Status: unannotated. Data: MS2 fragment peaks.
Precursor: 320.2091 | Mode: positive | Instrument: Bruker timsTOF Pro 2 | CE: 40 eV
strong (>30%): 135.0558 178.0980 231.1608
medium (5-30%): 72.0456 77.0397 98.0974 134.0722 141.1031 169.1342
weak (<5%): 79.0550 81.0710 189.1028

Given [M+H]+, one obtains M = 320.2091 - 1.0073 = 319.2018 Da.
10 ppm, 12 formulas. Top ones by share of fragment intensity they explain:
C16H25N5O2 +3.1 ppm, 100%
C11H26ClN9 +5.8 ppm, 69%
C11H23F2N9 -8.2 ppm, 48%
Result: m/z 231.1608 explained (C13H19N4+, C16H25N5O2); not explained (C11H26ClN9).
Formula C16H25N5O2 matches the most product ion signal (+3.1 ppm, 7 rings plus double bonds).
Taking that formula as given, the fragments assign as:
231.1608 C13H19N4+, loss of C3H7NO2
178.0980 C9H12N3O+, loss of C7H14N2O
169.1342 C9H17N2O+, loss of C7H9N3O
141.1031 C7H13N2O+, loss of C9H13N3O
135.0558 C7H7N2O+, loss of C9H19N3O
134.0722 C7H8N3+, loss of C9H18N2O2
98.0974 C6H12N+, loss of C10H14N4O2
81.0710 C6H9+, loss of C10H17N5O2
72.0456 C3H6NO+, loss of C13H20N4O
Cleavage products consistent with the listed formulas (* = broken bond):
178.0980 *CCN(*)C(=O)c1cc(C2CC2)[nH]n1
169.1342 *CCN(CC(*)(C)C)C(=O)N(C)C
135.0558 *C(=O)c1cc(C2CC2)[nH]n1
72.0456 *C(=O)N(C)C
Conclusion: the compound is CN(C)C(=O)N1CCN(C(=O)c2cc(C3CC3)[nH]n2)C(C)(C)C1, formula C16H25N5O2.
